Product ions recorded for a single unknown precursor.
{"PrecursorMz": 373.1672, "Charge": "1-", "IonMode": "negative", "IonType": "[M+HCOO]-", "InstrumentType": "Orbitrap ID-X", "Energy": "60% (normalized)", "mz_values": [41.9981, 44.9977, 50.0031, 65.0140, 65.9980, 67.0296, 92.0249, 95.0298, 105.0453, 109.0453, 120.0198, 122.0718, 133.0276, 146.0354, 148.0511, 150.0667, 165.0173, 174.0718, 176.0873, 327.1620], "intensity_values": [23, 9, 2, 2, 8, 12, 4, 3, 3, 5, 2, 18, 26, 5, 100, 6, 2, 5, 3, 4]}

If [M+HCOO]- is correct, the neutral compound is 373.1672 - 44.9982 = 328.1690 Da.
Of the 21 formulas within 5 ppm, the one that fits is C18H21FN4O (-2.9 ppm, RDBE 10).
Going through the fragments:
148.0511 C7H6N3O-, loss of C12H16FNO2
133.0276 C6H3N3O-, loss of C13H19FNO2
122.0718 C6H8N3-, loss of C13H14FNO3
67.0296 C3H3N2-, loss of C16H19FN2O3
41.9981 CNO-, loss of C18H22FN3O2; cyanate
Spectrum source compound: CCc1ncc(NC(=O)N2CCC(Cc3ccc(F)cc3)C2)cn1, C18H21FN4O.
